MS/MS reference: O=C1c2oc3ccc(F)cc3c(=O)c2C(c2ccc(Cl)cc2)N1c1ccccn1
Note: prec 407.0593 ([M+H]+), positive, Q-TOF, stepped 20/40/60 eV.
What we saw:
ions = {407.0601: 1.00, 267.0578: 0.44, 295.0519: 0.22, 78.0343: 0.09, 157.0399: 0.08, 379.0637: 0.08, 121.0403: 0.08, 149.0159: 0.05, 285.0111: 0.05, 241.0538: 0.05, 268.0566: 0.03, 196.0681: 0.03}
